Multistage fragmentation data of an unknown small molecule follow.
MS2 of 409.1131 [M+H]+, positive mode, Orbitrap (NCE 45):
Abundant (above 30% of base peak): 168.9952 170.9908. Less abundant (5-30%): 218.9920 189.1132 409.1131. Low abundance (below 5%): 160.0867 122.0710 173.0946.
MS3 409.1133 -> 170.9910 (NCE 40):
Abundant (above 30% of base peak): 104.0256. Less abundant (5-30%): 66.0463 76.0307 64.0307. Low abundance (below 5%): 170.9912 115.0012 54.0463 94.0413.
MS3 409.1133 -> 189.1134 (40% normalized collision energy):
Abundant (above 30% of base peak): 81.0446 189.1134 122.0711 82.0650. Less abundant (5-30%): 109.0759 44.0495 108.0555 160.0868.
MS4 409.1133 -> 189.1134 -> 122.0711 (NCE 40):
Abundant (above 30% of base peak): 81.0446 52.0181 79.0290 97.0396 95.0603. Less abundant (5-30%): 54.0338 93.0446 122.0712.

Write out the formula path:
C18H19F2N4O3S+ -(C11H15FN4O)-> C7H4FO2S+
C18H19F2N4O3S+ -(C8H6F2O3S)-> C10H13N4+ -(C4H5N)-> C6H8N3+
Formula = C18H18F2N4O3S
Smiles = O=C(c1ccccc1S(=O)(=O)C(F)F)N1CC2CN(c3cnccn3)CC2C1
